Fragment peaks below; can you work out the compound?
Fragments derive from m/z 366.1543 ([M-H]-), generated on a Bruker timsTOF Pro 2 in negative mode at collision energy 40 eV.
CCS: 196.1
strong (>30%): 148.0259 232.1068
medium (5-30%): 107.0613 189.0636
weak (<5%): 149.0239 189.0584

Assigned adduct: [M-H]-. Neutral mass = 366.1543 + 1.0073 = 367.1616 Da.
Accurate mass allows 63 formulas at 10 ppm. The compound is C17H20F3N5O (-1.1 ppm, 9 rings plus double bonds).
Peak-by-peak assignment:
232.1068 C10H13F3N3-, loss of C7H6N2O
189.0636 C8H8F3N2-, loss of C9H11N3O
107.0613 C6H7N2-, loss of C11H12F3N3O
Cleaved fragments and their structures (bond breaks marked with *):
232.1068 *N(C)CC1CCc2nc(C(F)(F)F)cn2C1
189.0636 *C1CCc2nc(C(F)(F)F)cn2C1
107.0613 *Nc1ccncc1C
Match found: C17H20F3N5O / Cc1cnccc1NC(=O)N(C)CC1CCc2nc(C(F)(F)F)cn2C1
Configuration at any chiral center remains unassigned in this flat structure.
